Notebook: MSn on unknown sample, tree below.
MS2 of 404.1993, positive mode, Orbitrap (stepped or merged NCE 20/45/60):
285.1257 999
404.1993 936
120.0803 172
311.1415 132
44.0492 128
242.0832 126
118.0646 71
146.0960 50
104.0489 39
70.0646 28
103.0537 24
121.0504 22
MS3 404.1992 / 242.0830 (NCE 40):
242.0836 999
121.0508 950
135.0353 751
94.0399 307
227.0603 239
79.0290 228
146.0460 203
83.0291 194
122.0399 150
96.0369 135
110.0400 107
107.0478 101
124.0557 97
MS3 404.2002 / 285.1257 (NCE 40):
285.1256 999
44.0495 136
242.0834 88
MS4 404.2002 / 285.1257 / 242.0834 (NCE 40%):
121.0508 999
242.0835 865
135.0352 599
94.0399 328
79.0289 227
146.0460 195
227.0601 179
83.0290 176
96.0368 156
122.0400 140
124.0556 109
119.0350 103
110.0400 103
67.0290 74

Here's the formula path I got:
C22H23FN7+, minus C10H14N2 gives C12H9FN5+
C22H23FN7+, minus C8H9N gives C14H14FN6+, minus C2H5N gives C12H9FN5+
Which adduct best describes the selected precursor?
[M+H]+
Predicted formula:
C22H22FN7
Predicted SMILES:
Cn1ncc2c(N3CCN(c4ccccc4)CC3)nc(Nc3cccc(F)c3)nc21
